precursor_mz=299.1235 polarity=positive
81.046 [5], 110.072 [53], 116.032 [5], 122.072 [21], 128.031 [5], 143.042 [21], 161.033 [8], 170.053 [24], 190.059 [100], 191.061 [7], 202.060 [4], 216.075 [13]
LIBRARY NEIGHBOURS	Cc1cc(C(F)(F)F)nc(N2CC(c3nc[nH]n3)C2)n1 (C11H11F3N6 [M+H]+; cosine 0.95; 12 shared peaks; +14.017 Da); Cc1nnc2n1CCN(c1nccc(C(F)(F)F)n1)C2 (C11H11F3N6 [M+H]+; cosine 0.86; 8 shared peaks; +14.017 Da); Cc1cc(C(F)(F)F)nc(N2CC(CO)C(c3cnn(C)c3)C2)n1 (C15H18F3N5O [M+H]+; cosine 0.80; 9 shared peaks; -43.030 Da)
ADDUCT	[M+H]+
FORMULA	C12H13F3N6
FRAGMENTS	190.059 C7H7F3N3+, 170.053 C7H6F2N3+, 110.072 C5H8N3+
SMILES	Cc1cc(C(F)(F)F)nc(N2CC(c3n[nH]c(C)n3)C2)n1
INSTRUMENT	Bruker timsTOF Pro 2
COLLISION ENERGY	40 eV
